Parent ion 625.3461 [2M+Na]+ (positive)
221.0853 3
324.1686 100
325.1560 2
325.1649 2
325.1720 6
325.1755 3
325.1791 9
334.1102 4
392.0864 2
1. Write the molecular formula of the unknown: C17H23N3O2
2. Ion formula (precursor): C34H46N6NaO4+
3. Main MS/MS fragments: 324.1686 C17H23N3NaO2+
4. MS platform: Bruker timsTOF Pro 2
5. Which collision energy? 20/40/60 eV combined
6. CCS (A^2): 236.5
